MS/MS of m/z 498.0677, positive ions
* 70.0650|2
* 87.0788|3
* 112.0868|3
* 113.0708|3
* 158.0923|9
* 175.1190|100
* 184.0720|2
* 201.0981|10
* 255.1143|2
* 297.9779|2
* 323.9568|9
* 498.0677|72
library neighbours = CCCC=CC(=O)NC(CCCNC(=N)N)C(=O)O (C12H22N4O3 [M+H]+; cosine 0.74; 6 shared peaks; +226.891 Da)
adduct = [M+H]+
formula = C17H19N7O5S3
fragments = 323.9568 C11H6N3O3S3+, 201.0981 C7H13N4O3+, 175.1190 C6H15N4O2+, 158.0923 C6H12N3O2+
smiles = c1(NS(=O)(=O)c2cccc3nsnc23)ccsc1C(=O)NC(CCCN=C(N)N)C(=O)O
instrument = Orbitrap ID-X
collision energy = NCE 20
